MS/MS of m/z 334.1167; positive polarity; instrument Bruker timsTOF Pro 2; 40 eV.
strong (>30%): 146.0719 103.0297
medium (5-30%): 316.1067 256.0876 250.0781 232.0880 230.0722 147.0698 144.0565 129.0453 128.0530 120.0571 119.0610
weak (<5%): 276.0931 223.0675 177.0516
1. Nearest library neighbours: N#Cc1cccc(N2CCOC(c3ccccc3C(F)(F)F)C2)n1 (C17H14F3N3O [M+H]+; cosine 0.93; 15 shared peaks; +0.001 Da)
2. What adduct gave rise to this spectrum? [M+H]+
3. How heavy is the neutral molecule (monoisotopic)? 333.1089
4. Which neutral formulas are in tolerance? C17H14F3N3O (+1.6 ppm), C9H21FN3O7P (-2.1 ppm), C16H25Cl2NS (+2.8 ppm), C12H25Cl2NO5 (-4.7 ppm), C17H17F2N3S (-5.1 ppm); 66 CHNOPSFCl formulas within 10 ppm
5. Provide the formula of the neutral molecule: C17H14F3N3O
6. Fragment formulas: 316.1067 C17H13F3N3+; 276.0931 C17H11FN3+; 177.0516 C11H7F2+; 147.0698 C9H9NO+
7. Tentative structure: FC(F)(F)c1ccccc1C1CN(c2ccc(C#N)cn2)CCO1
8. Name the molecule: 6-{2-[2-(trifluoromethyl)phenyl]morpholin-4-yl}pyridine-3-carbonitrile
